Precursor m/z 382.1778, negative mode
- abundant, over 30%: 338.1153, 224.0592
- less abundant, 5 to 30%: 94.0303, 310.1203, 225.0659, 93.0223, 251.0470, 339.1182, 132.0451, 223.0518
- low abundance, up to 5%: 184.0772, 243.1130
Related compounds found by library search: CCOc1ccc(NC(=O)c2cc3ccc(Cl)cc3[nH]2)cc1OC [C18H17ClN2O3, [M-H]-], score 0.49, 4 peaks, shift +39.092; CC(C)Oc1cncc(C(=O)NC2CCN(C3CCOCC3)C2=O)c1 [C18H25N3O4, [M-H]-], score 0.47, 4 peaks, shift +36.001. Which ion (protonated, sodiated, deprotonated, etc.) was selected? [M-H]-. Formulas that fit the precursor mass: C14H25N9O2S (-0.3 ppm), C21H25N3O4 (+1.5 ppm), C17H31ClFNO5 (-6.3 ppm); 69 CHNOPSFCl formulas within 10 ppm. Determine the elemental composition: C21H25N3O4. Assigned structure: Cc1ccc(NC(=O)c2ccc(OC(C)C)nc2)cc1C(=O)N1CCOCC1. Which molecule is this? N-[4-methyl-3-(morpholine-4-carbonyl)phenyl]-6-(propan-2-yloxy)pyridine-3-carboxamide. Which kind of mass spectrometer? Bruker timsTOF Pro 2. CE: 60 eV. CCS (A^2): 205.1.
